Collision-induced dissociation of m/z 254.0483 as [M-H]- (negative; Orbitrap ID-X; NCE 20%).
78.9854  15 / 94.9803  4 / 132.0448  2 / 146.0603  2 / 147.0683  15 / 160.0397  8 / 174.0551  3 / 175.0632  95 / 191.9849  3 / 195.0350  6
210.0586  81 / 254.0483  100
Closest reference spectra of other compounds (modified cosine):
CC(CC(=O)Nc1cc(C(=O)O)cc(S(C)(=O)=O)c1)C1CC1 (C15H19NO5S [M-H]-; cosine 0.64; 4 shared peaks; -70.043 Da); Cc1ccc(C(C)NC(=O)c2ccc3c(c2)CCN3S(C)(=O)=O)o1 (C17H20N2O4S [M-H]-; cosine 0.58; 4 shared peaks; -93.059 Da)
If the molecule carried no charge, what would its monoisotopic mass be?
255.0565
Formula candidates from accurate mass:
C12H6FN5O (-0.2 ppm), C6H14ClN5O2S (-0.4 ppm), C9H15F2NOS2 (-2.9 ppm), C11H13NO4S (-3.7 ppm), C7H6F5N5 (+4.9 ppm); 10 CHNOPSFCl formulas within 5 ppm
Top-ranked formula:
C11H13NO4S
Identify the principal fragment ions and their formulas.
210.0586 C10H12NO2S-, 195.0350 C9H9NO2S-, 175.0632 C10H9NO2-, 160.0397 C9H6NO2-, 147.0683 C9H9NO-, 78.9854 CH3O2S-
Can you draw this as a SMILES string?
C1c2cc(C(=O)O)ccc2N(S(C)(=O)=O)C1C
